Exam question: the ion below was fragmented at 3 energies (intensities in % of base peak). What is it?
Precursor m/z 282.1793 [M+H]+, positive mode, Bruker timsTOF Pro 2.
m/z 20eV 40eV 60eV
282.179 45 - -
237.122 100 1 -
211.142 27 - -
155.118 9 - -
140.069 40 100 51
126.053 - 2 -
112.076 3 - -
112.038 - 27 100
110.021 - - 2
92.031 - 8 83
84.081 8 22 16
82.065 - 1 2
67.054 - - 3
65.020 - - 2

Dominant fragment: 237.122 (C10H16F3N2O+) at low energy, 112.038 (C3H5F3N+) at high energy.
{"fragments": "237.122 C10H16F3N2O+, 211.142 C9H18F3N2+, 140.069 C5H9F3N+, 112.038 C3H5F3N+, 92.031 C3H4F2N+, 84.081 C5H10N+", "formula": "C12H22F3N3O", "smiles": "CCNC(=O)N1CCC(CN(CC)CC(F)(F)F)C1"}
